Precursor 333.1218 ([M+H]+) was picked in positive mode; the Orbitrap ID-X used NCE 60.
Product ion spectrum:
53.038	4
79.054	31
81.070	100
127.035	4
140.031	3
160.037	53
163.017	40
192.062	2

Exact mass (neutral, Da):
332.1148
Which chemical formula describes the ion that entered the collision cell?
C15H17F4N2O2+
Assign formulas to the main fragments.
163.017 C7H3F4+, 160.037 C7H5F3N+, 127.035 C7H5F2+, 81.070 C6H9+, 79.054 C6H7+, 53.038 C4H5+
Write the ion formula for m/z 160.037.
C7H5F3N+
Precursor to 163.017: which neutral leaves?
C8H14N2O2
Provide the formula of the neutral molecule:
C15H16F4N2O2
What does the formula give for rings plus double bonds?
7
Groups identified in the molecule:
amide; benzene ring; aryl fluoride
Enter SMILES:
NC(=O)C1(CNC(=O)C(F)(F)c2c(F)cccc2F)CCCC1
